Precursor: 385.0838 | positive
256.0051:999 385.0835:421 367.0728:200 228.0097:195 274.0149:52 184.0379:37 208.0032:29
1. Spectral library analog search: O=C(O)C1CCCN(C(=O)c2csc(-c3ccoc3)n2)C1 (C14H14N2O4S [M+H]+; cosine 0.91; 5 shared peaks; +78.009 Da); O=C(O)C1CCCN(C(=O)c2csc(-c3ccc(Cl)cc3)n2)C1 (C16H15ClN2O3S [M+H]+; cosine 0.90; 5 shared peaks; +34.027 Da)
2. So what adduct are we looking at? [M+H]+
3. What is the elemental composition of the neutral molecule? C17H15F3N2O3S
4. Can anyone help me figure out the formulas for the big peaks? 367.0728 C17H14F3N2O2S+, 256.0051 C13H6NO3S+
5. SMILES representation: O=C(O)C1CCCN(C(=O)c2csc(-c3cccc(C(F)(F)F)c3)n2)C1
6. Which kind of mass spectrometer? Bruker timsTOF Pro 2
7. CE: 20/40/60 eV combined
8. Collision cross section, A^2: 182.2
